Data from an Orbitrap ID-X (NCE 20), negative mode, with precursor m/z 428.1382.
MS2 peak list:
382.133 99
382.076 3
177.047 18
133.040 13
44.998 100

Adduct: [M+HCOO]-
Formula: C21H22ClN3O2
Smiles: O=C(NCCn1cc(-c2ccco2)cn1)C1(c2ccc(Cl)cc2)CCCC1
